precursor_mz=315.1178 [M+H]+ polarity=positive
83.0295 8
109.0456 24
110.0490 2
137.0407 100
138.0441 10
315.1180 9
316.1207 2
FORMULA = C14H19FN2O3S
FRAGMENTS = 137.0407 C8H6FO+; 109.0456 C7H6F+
NAME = (2S)-4-(2-fluoro-4-methylbenzoyl)-1-methanesulfonyl-2-methylpiperazine
SMILES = Cc1ccc(C(=O)N2CCN(S(C)(=O)=O)C(C)C2)c(F)c1
INSTRUMENT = Bruker timsTOF Pro 2
COLLISION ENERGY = 20/40/60 eV combined
CCS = 164.9
